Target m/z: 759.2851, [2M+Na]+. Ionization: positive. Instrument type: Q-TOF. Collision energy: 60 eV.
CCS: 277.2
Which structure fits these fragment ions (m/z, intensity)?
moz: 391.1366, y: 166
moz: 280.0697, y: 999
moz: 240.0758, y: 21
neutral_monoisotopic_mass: 368.1485. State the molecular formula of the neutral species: C19H20N4O4. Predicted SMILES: C1CCCN(C(=O)c2cccc(NC(=O)c3ccnc(C)n3)c2)C1C(=O)O.
